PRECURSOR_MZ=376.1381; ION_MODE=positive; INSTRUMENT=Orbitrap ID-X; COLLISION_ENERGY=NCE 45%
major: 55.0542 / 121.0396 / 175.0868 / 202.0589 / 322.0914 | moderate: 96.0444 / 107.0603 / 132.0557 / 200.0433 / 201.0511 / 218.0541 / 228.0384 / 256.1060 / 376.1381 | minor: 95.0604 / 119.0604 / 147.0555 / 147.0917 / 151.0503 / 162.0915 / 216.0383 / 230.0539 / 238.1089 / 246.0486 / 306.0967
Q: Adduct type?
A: [M+H]+
Q: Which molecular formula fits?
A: C18H16F3N5O
Q: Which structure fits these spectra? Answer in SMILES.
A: Cn1c(C(F)(F)F)nc2cncc(C(=O)N(CC3CC3)c3cccnc3)c21
